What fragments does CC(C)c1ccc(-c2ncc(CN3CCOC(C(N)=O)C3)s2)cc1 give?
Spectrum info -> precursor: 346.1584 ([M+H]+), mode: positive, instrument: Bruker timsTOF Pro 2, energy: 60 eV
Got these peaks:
70.9950=10|72.0441=5 [C3H6NO+]|86.0597=24 [C4H8NO+]|98.0606=14 [C5H8NO+]|114.0551=10 [C5H8NO2+]|143.0817=28 [C6H11N2O2+]|146.0972=9|162.0377=55 [C9H8NS+]|168.0810=10|174.0378=8 [C10H8NS+]|188.0537=17 [C11H10NS+]|189.0598=14 [C11H11NS+]|200.0527=30 [C12H10NS+]|201.0607=100 [C12H11NS+]|204.0838=16 [C12H14NS+]|216.0843=14 [C13H14NS+]
CCS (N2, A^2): 188.3
